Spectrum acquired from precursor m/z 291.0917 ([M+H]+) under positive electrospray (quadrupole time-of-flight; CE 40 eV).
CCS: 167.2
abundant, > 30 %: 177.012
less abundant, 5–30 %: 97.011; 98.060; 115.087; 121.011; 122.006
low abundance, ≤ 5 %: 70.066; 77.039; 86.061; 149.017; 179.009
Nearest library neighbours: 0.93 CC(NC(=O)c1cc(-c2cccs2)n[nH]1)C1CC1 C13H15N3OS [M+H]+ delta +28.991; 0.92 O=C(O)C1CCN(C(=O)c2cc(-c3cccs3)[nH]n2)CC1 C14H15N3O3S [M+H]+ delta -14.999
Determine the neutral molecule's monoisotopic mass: 290.0837
Formula: C13H14N4O2S
Annotation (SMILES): NC(=O)C1CCN(C(=O)c2cc(-c3cccs3)[nH]n2)C1
Q: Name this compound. 1-[3-(thiophen-2-yl)-1H-pyrazole-5-carbonyl]pyrrolidine-3-carboxamide
